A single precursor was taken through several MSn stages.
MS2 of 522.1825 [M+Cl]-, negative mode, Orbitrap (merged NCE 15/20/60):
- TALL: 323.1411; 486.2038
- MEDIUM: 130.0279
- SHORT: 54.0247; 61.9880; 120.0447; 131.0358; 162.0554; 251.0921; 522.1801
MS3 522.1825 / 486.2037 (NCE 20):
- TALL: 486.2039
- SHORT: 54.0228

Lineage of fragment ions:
C26H26ClFN7O2-, minus ClH gives C26H25FN7O2-
- Neutral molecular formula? C26H26FN7O2
- What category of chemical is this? Organoheterocyclic compounds > Diazinanes > Piperazines
- Record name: Avitinib
- Resolved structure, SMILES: C=CC(=O)Nc1cccc(Oc2nc(Nc3ccc(N4CCN(C)CC4)c(F)c3)nc3[nH]ccc23)c1
